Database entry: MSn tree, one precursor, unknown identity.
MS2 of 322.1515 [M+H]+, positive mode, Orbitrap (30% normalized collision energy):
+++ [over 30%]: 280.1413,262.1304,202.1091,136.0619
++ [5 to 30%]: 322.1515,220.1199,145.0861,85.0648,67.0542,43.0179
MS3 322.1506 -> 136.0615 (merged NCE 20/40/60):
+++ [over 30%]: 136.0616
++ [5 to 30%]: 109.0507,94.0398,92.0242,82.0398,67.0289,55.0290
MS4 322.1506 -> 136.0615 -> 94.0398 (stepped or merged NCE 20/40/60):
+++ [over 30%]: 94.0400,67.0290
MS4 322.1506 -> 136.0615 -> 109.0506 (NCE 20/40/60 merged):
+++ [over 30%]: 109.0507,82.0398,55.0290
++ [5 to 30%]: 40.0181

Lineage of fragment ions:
C14H20N5O4+ -(C9H14O4)-> C5H6N5+ -(CH2N2)-> C4H4N3+
C14H20N5O4+ -(C9H14O4)-> C5H6N5+ -(CHN)-> C4H5N4+
{"formula": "C14H19N5O4", "name": "famciclovir", "smiles": "CC(=O)OCC(CCn1cnc2cnc(N)nc21)COC(C)=O"}
